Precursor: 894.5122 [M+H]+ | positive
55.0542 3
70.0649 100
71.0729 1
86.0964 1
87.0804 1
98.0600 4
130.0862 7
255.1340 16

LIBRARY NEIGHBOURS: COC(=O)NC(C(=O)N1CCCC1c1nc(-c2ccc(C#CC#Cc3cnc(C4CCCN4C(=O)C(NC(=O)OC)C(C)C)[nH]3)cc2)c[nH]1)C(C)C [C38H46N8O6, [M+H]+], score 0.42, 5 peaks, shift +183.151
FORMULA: C50H67N7O8
PRECURSOR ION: C50H68N7O8+
FRAGMENTS: 255.1340 C12H19N2O4+; 130.0862 C6H12NO2+; 70.0649 C4H8N+
GROUPS: amide; methoxy; aniline nitrogen; carbamate; benzene ring; pyrrolidine
SMILES: COC(=O)NC(C(=O)N1CCCC1C(=O)Nc1ccc(C2CCC(c3ccc(NC(=O)C4CCCN4C(=O)C(NC(=O)OC)C(C)C)cc3)N2c2ccc(C(C)(C)C)cc2)cc1)C(C)C
NAME: Ombitasvir
INSTRUMENT: Orbitrap ID-X, MSn scans merged into one pseudo-MS2
COLLISION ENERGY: stepped or merged NCE 20/30/40/60
